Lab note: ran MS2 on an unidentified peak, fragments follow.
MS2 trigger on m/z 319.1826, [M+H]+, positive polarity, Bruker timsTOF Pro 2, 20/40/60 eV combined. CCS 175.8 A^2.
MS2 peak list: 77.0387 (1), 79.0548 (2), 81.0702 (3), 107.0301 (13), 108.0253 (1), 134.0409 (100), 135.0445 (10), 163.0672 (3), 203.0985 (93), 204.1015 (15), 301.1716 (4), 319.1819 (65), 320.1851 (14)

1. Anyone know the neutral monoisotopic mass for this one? 318.1744
2. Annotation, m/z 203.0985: C12H12FN2+
3. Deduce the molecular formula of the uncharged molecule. C18H23FN2O2
4. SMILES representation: CC1(O)CCOCC1C1CCCN1Cc1ccc(C#N)c(F)c1
